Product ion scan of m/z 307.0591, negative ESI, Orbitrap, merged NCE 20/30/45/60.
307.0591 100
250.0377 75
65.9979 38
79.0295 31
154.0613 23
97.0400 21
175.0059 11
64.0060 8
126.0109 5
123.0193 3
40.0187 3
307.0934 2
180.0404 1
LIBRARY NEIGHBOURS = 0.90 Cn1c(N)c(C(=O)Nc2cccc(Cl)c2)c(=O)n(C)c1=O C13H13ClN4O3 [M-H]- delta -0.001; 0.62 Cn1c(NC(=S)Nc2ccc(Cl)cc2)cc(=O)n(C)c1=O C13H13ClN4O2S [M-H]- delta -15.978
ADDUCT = [M-H]-
NEUTRAL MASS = 308.0676
FORMULA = C13H13ClN4O3
RDBE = 9
GROUPS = urea; benzene ring; pyrimidine; aryl chloride
SMILES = Cn1c(NC(=O)Nc2cccc(Cl)c2)cc(=O)n(C)c1=O
